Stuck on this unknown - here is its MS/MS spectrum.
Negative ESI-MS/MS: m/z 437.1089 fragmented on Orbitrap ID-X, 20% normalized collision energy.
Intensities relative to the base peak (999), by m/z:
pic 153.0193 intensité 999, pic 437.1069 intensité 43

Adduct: [M-H]-
Formula: C20H22O11
Name: Oreganol
Smiles: O=C(OCc1ccc(OC2OC(CO)C(O)C(O)C2O)c(O)c1)c1ccc(O)c(O)c1
